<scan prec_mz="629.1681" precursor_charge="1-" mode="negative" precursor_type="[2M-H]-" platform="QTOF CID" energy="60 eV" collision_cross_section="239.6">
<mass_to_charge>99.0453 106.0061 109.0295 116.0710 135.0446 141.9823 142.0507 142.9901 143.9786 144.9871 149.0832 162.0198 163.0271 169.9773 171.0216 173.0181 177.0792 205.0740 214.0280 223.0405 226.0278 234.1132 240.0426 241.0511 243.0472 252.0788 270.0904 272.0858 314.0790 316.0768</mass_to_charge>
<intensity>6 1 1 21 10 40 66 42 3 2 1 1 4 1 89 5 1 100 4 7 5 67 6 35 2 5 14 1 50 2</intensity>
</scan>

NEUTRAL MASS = 315.0874
FORMULA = C14H18ClNO5
SMILES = CCOc1cc(C(=O)NC(C(=O)O)C(C)C)cc(Cl)c1O
